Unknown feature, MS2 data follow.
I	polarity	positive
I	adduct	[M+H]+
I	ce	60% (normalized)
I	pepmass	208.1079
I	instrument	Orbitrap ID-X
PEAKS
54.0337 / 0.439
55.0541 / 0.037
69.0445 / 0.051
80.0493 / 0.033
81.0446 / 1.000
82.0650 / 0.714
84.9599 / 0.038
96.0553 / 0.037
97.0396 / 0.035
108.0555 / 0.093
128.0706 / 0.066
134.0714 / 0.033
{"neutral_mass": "207.1008", "formula": "C10H13N3O2", "smiles": "O=C(O)C1CCN(c2cnccn2)CC1"}
